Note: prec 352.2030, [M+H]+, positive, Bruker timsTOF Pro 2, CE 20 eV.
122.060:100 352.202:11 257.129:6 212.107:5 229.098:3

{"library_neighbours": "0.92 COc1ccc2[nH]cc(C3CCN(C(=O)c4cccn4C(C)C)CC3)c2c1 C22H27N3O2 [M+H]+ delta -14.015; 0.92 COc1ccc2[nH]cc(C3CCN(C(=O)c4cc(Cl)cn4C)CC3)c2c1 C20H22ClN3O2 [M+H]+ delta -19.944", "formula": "C21H25N3O2", "precursor_ion": "C21H26N3O2+", "fragments": "257.129 C15H17N2O2+, 212.107 C14H14NO+, 122.060 C7H8NO+", "smiles": "COc1ccc2[nH]cc(C3CCN(C(=O)c4c(C)ccn4C)CC3)c2c1"}
